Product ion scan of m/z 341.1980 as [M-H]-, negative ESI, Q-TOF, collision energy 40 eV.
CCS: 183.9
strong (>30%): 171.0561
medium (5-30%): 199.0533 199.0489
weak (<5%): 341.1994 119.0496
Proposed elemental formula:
C19H26N4O2
Annotated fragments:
171.0561 C10H7N2O-
Which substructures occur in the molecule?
amide; tertiary amine; benzene ring; piperidine; pyrimidine
What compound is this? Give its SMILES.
CN(C)CC1CCN(C(=O)CCc2nc3ccccc3c(=O)[nH]2)CC1
